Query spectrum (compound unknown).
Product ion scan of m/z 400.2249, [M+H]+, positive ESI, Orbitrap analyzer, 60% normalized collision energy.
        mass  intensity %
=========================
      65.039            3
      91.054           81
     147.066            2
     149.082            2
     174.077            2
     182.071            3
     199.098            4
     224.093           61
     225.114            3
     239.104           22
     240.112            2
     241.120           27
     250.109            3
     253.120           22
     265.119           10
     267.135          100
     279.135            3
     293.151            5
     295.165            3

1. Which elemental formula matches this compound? C23H25N7
2. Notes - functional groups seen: tertiary amine; aniline nitrogen; benzene ring; piperazine; pyrazole; pyrimidine
3. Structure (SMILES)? c1cccc(Nc2nc(N3CCN(Cc4ccccc4)CC3)nc3c2cnn3C)c1
